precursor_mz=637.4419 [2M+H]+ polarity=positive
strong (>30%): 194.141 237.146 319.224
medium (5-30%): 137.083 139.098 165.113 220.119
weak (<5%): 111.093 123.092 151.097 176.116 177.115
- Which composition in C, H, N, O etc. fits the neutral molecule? C16H26N6O
- Which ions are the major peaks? 319.224 C16H27N6O+, 237.146 C10H17N6O+, 194.141 C9H16N5+
- Can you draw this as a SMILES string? Cc1nnc2n1CCN(C1CN(C(=O)NC3CCCCC3)C1)C2
- Which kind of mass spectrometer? Bruker timsTOF Pro 2
- Which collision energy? 60 eV
- Collision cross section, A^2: 249.3
